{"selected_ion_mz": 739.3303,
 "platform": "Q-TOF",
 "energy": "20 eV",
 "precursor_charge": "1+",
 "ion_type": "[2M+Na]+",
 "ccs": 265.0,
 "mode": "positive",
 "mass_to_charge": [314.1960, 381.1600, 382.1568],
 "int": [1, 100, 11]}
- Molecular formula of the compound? C20H23FN2O3
